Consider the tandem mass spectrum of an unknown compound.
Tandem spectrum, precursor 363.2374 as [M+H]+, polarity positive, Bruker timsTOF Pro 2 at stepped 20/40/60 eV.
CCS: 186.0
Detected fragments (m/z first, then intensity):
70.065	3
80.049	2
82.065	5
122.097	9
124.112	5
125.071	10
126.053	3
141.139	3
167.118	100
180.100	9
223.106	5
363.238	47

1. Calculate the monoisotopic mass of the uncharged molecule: 362.2293
2. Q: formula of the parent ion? C17H30F3N4O+
3. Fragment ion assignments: 223.106 C9H14F3N2O+; 180.100 C8H13F3N+; 167.118 C9H15N2O+; 125.071 C6H9N2O+; 122.097 C8H12N+
4. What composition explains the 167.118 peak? C9H15N2O+
5. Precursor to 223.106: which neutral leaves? C8H16N2
6. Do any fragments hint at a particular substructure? 70.065 = pyrrolinium (proline/pyrrolidine immonium)
7. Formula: C17H29F3N4O
8. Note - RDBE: 4
9. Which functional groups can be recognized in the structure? tertiary amine, urea, piperidine, pyrrolidine, trifluoromethyl
10. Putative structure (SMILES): O=C(NCC1CCN(CC(F)(F)F)CC1)NCC1CCN(C2CC2)C1
